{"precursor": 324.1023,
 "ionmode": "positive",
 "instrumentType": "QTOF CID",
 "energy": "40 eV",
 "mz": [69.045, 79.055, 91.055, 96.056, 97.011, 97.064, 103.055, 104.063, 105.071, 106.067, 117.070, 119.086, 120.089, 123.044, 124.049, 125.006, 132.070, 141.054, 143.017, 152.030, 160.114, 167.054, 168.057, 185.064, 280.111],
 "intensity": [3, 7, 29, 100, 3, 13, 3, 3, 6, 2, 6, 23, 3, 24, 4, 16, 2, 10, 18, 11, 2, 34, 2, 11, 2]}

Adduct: [M+H]+
Formula: C14H17N3O4S
Name: 1-methyl-4-[3-(propan-2-yl)benzenesulfonamido]-1H-pyrazole-5-carboxylic acid
Smiles: c1ccc(S(=O)(=O)Nc2cnn(C)c2C(=O)O)cc1C(C)C
